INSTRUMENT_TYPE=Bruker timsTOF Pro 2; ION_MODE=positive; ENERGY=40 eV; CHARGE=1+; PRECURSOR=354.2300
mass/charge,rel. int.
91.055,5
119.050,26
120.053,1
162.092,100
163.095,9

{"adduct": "[M+H]+", "neutral_mass": "353.2216", "formula": "C20H27N5O", "fragments": "162.092 C10H12NO+; 119.050 C8H7O+; 91.055 C7H7+", "groups": "amide; tertiary amine; benzene ring; pyrrolidine", "smiles": "CN(C)Cc1ccccc1C(=O)N(C)CC1CCCN1c1cccnn1", "name": "2-[(dimethylamino)methyl]-N-methyl-N-{[1-(pyridazin-3-yl)pyrrolidin-2-yl]methyl}benzamide"}
